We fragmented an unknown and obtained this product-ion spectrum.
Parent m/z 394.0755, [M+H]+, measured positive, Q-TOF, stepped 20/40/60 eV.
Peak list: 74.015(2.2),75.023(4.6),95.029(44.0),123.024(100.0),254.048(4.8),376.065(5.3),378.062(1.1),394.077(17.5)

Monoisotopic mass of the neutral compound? 393.0680
Formula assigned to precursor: C21H14ClFN3O2+
Propose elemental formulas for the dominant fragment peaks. 376.065 C21H12ClFN3O+; 254.048 C14H9ClN3+; 123.024 C7H4FO+; 95.029 C6H4F+; 75.023 C6H3+
m/z 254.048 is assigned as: C14H9ClN3+
Which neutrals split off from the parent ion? H2O (water) to 376.065
Which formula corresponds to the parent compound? C21H13ClFN3O2
Equivalents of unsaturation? 16
Anyone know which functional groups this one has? amide, phenol, benzene ring, aryl fluoride, aryl chloride
Annotated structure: O=C(Nc1ccc(Cl)cc1-c1nc2ccccc2nc1O)c1ccccc1F
